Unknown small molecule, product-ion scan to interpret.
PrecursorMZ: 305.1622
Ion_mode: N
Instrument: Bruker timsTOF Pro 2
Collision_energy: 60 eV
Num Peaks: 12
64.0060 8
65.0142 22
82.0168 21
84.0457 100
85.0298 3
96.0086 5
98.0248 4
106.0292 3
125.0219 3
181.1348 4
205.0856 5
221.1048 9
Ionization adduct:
[M-H]-
Monoisotopic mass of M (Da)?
306.1692
m/z 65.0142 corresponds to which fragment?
C3HN2-
Molecular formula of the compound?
C15H22N4O3
Detected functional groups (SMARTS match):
amide; methoxy; pyrazole
Structure, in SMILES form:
COc1cc(C(=O)N2CCCCC(NC(=O)C3CC3)C2)n[nH]1
